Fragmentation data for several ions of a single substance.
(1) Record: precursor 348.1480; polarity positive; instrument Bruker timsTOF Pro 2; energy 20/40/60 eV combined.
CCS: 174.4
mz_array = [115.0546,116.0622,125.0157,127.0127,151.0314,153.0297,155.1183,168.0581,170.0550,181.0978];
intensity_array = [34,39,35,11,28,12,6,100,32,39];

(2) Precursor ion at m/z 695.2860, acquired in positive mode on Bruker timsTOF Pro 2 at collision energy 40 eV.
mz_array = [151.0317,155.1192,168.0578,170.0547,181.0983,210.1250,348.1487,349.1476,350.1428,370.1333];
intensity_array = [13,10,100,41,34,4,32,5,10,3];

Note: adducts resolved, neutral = 347.1407 from 348.1480 as [M+H]+; 347.1394 from 695.2860 as [2M+H]+.
Top-ranked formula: C18H22ClN3O2
Fragment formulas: from the [2M+H]+ precursor, 168.0578 C9H11ClN+; 155.1192 C8H15N2O+; 151.0317 C9H8Cl+
Propose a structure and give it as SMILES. Cc1noc(C)c1CCCNC(=O)NC1CC1c1cccc(Cl)c1
